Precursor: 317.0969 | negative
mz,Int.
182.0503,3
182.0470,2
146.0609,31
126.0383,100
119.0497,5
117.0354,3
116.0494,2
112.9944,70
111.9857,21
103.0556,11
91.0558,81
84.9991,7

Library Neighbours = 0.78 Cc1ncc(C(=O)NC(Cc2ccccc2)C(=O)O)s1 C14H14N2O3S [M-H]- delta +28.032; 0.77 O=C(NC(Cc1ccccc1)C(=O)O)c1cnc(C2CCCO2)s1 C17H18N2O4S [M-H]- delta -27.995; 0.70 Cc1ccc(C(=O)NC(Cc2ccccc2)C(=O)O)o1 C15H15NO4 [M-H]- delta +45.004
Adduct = [M-H]-
Formula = C16H18N2O3S
Fragments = 146.0609 C9H8NO-, 126.0383 C6H8NS-, 119.0497 C8H7O-, 112.9944 C4H3NOS-, 111.9857 C4H2NOS-, 103.0556 C8H7-, 91.0558 C7H7-, 84.9991 C3H3NS-
Name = (2R)-3-phenyl-2-[(2-propyl-1,3-thiazol-5-yl)formamido]propanoic acid
Smiles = CCCc1ncc(C(=O)NC(Cc2ccccc2)C(=O)O)s1
Instrument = Bruker timsTOF Pro 2
Collision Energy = 40 eV
Ccs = 180.4
